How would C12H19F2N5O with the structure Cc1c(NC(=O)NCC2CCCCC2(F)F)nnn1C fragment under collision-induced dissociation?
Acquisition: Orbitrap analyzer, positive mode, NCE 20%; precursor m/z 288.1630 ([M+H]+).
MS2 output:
strong (>30%): 85.0760 [C4H9N2+] 156.0879 [C5H10N5O+] 168.0880 [C6H10N5O+] 288.1632 [C12H20F2N5O+]
medium (5-30%): 111.0552 [C5H7N2O+] 139.0615 [C5H7N4O+] 150.1088 [C7H14F2N+] 248.1506 [C12H18N5O+] 268.1569 [C12H19FN5O+]
weak (<5%): 110.0964 [C7H12N+] 217.1512
